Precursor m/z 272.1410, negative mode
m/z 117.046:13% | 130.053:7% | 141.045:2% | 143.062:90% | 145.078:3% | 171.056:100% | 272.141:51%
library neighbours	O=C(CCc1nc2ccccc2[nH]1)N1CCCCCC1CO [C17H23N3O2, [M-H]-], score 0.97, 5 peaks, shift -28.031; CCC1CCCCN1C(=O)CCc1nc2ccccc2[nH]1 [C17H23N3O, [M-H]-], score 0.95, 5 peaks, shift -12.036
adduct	[M-H]-
neutral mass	273.1477
formula	C15H19N3O2
fragments	171.056 C10H7N2O-, 143.062 C9H7N2-, 130.053 C8H6N2-, 117.046 C7H5N2-
smiles	O=C(CCc1nc2ccccc2[nH]1)N1CCCC(O)C1
name	3-(1H-1,3-benzodiazol-2-yl)-1-(3-hydroxypiperidin-1-yl)propan-1-one
instrument	Bruker timsTOF Pro 2
collision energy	20/40/60 eV combined
ccs	162.7
